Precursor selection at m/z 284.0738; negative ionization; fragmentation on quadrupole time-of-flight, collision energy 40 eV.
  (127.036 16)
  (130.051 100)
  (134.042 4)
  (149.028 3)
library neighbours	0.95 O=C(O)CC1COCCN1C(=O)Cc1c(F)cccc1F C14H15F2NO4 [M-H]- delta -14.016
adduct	[M-H]-
neutral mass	285.0813
formula	C13H13F2NO4
fragments	130.051 C5H8NO3-, 127.036 C7H5F2-
smiles	C1CN(C(=O)Cc2c(F)cccc2F)CC(C(=O)O)O1
name	4-[2-(2,6-difluorophenyl)acetyl]morpholine-2-carboxylic acid
